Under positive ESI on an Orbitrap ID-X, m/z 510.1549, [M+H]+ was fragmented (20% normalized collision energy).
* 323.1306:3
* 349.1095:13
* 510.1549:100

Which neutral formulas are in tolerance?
C26H19F4N5O2 (+0.3 ppm), C22H27N3O9S (+1.6 ppm), C20H32NO10PS (-1.6 ppm); 201 CHNOPSFCl formulas within 5 ppm
Determine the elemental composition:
C26H19F4N5O2
Functional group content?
lactam; urea; benzene ring; imidazole; trifluoromethyl; aryl fluoride
Q: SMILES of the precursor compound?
Cc1cnc(-c2ccc(-c3ccc(NC(=O)Nc4cccc(C(F)(F)F)c4)cc3F)c3c2C(=O)NC3)[nH]1
